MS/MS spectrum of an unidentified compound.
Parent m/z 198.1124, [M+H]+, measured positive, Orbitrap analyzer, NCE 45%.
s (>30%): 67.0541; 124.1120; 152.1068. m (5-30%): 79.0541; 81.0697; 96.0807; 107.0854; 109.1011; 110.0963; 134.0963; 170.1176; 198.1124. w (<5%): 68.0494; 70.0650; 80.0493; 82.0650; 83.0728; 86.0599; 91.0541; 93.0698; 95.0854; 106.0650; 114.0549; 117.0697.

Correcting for [M+H]+, the parent compound comes out at 198.1124 - 1.0073 = 197.1051 Da.
There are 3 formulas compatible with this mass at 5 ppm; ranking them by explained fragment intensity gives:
C10H15NO3 -0.4 ppm, 99%
C8H17F2NS +0.7 ppm, 1%
C5H16ClN5O +4.0 ppm, 0%
For C10H15NO3, m/z 152.1068 corresponds to C9H14NO+; C8H17F2NS offers no such fragment.
The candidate C10H15NO3 wins on explained fragment intensity; error -0.4 ppm, RDBE 4.
Interpreting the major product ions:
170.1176 C9H16NO2+, loss of carbon monoxide (CO)
152.1068 C9H14NO+, loss of formic acid (or H2O + CO) (CH2O2)
134.0963 C9H12N+, loss of CH4O3
124.1120 C8H14N+, loss of C2H2O3
110.0963 C7H12N+, loss of C3H4O3
109.1011 C8H13+, loss of C2H3NO3
96.0807 C6H10N+, loss of C4H6O3
81.0697 C6H9+, loss of C4H7NO3
67.0541 C5H7+, loss of C5H9NO3
Structural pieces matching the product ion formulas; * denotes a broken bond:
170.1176 *CCCCC1(C(=O)O)CCCN1*
152.1068 *C12CCCCC(=O)N1CCC2
The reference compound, O=C1CCCCC2(C(=O)O)CCCN12, has the formula C10H15NO3.
